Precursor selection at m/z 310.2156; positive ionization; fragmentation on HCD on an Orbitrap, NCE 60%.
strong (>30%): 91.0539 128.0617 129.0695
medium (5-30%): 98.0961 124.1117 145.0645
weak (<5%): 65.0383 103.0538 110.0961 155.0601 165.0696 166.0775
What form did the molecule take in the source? [M+H]+
Formula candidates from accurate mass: C13H31N3O3S (-0.9 ppm), C21H27NO (-3.0 ppm), C13H29ClFN5 (-4.0 ppm), C14H32NO4P (+4.6 ppm); 8 CHNOPSFCl formulas within 5 ppm
Neutral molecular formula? C21H27NO
Determine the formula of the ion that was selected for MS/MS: C21H28NO+
What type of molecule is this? Benzene and substituted derivatives / Diphenylmethanes
Elucidated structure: OC(CCCN1CCCCC1)(c1ccccc1)c1ccccc1
Annotated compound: Diphenidol
